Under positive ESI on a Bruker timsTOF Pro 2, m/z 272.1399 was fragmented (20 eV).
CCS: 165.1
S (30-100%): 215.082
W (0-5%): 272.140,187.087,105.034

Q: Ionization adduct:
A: [M+H]+
Q: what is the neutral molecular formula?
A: C15H17N3O2
Q: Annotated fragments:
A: 215.082 C12H11N2O2+; 187.087 C11H11N2O+
Q: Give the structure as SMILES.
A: O=C(CCCc1nnc(-c2ccccc2)o1)N1CCC1
